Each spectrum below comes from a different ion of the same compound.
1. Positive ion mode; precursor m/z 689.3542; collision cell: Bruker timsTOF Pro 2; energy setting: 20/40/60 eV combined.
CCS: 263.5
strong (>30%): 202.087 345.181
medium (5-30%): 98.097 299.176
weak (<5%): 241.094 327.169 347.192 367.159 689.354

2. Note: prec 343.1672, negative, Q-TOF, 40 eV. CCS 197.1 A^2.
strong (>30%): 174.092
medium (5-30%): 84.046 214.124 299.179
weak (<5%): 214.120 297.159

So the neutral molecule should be 344.1735 from 689.3542 as [2M+H]+; 344.1745 from 343.1672 as [M-H]-.
Formula	C19H24N2O4
Fragments	from the [2M+H]+ precursor, 345.181 C19H25N2O4+, 299.176 C18H23N2O2+, 202.087 C12H12NO2+, 98.097 C6H12N+
Smiles	C(=O)(O)C1(NC(=O)c2ccc(CN3CCCC3=O)cc2)CCCCC1
